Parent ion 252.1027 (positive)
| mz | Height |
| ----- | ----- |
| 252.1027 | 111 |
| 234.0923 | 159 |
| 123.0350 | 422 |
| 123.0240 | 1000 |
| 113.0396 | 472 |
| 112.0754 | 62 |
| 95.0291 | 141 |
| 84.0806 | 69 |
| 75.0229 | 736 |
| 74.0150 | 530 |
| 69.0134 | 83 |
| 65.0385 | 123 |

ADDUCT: [M+H]+
FORMULA: C13H14FNO3
FRAGMENTS: 123.0240 C7H4FO+; 75.0229 C6H3+; 74.0150 C6H2+
DIAGNOSTIC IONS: 84.0806 = tetrahydropyridinium (piperidine type)
SMILES: O=C(O)C1CCCN(C(=O)c2ccc(F)cc2)C1
INSTRUMENT: Orbitrap ID-X, MSn scans merged into one pseudo-MS2
COLLISION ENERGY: NCE 20/30/40/60 merged
